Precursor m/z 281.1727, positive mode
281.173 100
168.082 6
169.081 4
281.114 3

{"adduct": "[M+Na]+", "candidate_formulas": "C14H26O4 (+1.4 ppm), C15H22N4 (-3.7 ppm)", "formula": "C14H26O4", "instrument": "Orbitrap ID-X", "collision_energy": "NCE 20/30/60 merged"}
